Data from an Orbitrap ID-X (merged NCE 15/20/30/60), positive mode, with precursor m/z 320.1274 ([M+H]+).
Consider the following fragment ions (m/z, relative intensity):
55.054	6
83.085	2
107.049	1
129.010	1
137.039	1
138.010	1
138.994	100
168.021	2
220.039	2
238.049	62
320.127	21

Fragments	238.049 C9H9ClN5O+, 138.994 C7H4ClO+, 55.054 C4H7+
Formula	C15H18ClN5O
Smiles	n1(C2CCCCC2)nnnc1CNC(=O)c1ccccc1Cl
